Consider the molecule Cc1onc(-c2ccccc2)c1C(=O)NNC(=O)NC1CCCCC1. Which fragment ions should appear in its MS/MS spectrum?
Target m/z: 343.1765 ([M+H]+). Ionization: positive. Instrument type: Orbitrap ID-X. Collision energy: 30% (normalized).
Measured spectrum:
m/z & Intensity & ion \\
144.044 & 84 & C9H6NO+ \\
160.075 & 4 & C10H10NO+ \\
176.082 & 35 & C9H10N3O+ \\
186.055 & 60 & C11H8NO2+ \\
204.065 & 2 &  \\
218.092 & 100 & C11H12N3O2+ \\
343.173 & 7 &  \\
